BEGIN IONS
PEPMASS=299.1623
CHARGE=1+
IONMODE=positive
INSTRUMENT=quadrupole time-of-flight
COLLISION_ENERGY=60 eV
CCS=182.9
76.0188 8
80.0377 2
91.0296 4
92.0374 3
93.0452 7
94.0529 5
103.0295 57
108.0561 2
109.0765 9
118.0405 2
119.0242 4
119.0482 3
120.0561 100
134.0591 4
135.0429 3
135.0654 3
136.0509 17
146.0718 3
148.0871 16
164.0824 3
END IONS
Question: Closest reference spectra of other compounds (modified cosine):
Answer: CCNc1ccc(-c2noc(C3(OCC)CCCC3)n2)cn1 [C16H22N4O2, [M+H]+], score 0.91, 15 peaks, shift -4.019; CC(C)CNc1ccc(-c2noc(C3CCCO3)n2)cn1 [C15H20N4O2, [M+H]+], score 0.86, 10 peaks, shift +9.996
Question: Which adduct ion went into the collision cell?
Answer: [M+H]+
Question: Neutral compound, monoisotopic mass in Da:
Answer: 298.1542
Question: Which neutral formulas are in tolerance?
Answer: C12H19FN6O2 (-1.1 ppm), C15H18N6O (+2.7 ppm), C15H26N2S2 (+4.3 ppm), C10H18F4N6 (+7.1 ppm), C14H25F3OS (-9.4 ppm); 29 CHNOPSFCl formulas within 10 ppm
Question: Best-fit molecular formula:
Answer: C15H18N6O
Question: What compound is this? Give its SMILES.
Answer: CCNc1ccc(-c2noc(C(C)c3cnn(C)c3)n2)cn1
